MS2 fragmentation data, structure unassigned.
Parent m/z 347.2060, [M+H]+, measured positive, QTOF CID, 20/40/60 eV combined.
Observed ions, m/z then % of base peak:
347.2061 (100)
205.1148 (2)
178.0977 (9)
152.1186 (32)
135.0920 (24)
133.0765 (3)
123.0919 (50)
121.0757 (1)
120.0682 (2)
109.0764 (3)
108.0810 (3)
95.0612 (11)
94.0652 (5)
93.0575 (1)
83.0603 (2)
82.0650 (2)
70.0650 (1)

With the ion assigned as [M+H]+, the free molecule has mass 347.2060 - 1.0073 = 346.1987.
Taking C16H25F3N4O from the 31 candidates at 10 ppm (+2.0 ppm error, RDBE 5).
Subformula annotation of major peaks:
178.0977 C9H12N3O+, loss of C7H14F3N
152.1186 C8H14N3+, loss of C8H12F3NO
135.0920 C8H11N2+, loss of C8H15F3N2O
123.0919 C7H11N2+, loss of C9H15F3N2O
94.0652 C6H8N+, loss of C10H18F3N3O
Structural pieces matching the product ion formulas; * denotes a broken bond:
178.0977 *C(=O)N1CCC(c2cnn(C)c2)C1
152.1186 *N1CCC(c2cnn(C)c2)C1
135.0920 *CCC(C*)c1cnn(C)c1
Formula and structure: C16H25F3N4O; CC(C)(C)CC(NC(=O)N1CCC(c2cnn(C)c2)C1)C(F)(F)F
